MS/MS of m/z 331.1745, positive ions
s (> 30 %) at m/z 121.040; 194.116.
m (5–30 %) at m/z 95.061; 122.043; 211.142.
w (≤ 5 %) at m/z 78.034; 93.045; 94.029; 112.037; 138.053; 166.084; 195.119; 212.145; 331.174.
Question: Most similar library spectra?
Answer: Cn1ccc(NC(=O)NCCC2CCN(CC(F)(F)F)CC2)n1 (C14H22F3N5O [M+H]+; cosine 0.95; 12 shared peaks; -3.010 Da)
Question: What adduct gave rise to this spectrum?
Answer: [M+H]+
Question: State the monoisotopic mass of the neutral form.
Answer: 330.1667
Question: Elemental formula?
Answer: C15H21F3N4O
Question: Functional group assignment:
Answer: tertiary amine; urea; pyridine; piperidine; trifluoromethyl
Question: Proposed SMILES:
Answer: O=C(NCCC1CCN(CC(F)(F)F)CC1)Nc1cccnc1
Question: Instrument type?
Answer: Bruker timsTOF Pro 2
Question: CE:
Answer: stepped 20/40/60 eV
Question: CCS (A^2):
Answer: 171.4
